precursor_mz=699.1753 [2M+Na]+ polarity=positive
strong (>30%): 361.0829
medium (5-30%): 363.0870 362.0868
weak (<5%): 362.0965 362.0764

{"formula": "C15H18N2O5S", "fragments": "361.0829 C15H18N2NaO5S+", "instrument": "Bruker timsTOF Pro 2", "collision_energy": "20 eV", "ccs": "256.0"}
